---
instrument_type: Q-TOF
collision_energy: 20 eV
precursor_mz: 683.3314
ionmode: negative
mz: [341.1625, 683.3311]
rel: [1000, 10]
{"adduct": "[2M-H]-", "formula": "C18H22N4O3", "fragments": "341.1625 C18H21N4O3-"}
